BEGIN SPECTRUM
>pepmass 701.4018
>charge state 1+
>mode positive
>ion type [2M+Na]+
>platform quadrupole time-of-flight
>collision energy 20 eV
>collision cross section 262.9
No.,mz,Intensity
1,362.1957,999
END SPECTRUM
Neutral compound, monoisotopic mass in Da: 339.2059
State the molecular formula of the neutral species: C19H25N5O
Fragment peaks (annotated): 362.1957 C19H25N5NaO+
